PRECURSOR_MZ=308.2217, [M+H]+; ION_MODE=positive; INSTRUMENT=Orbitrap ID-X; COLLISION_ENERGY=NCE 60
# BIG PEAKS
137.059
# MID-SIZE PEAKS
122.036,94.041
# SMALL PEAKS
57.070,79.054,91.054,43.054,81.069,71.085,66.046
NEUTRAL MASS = 307.2147
PRECURSOR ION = C18H30NO3+
FRAGMENTS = 137.059 C8H9O2+; 122.036 C7H6O2+; 94.041 C6H6O+
FORMULA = C18H29NO3
RDBE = 5
CLASS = Phenols
GROUPS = amide; phenol; methoxy; benzene ring; long alkyl chain
NAME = n-vanillyldecanamide
SMILES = CCCCCCCCCC(=O)NCc1ccc(O)c(OC)c1
